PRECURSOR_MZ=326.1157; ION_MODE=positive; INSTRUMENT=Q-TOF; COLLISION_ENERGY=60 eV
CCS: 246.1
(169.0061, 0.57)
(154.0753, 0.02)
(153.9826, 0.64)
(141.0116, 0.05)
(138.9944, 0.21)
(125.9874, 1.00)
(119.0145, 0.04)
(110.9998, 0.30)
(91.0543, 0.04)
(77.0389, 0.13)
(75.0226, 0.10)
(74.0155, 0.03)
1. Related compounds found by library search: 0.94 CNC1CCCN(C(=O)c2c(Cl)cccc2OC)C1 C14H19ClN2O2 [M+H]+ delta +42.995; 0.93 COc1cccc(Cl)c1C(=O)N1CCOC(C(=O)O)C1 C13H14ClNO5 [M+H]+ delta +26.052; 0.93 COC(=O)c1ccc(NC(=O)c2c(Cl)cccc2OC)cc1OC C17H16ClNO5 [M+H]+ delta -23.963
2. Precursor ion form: [M+H]+
3. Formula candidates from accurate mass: C16H20ClNO4 (+1.0 ppm), C7H19ClF3N7S (+6.4 ppm), C13H19F3NO3P (+9.1 ppm); 56 CHNOPSFCl formulas within 10 ppm
4. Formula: C16H20ClNO4
5. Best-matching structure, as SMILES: COc1cccc(Cl)c1C(=O)NC1CC(O)C12CCOCC2
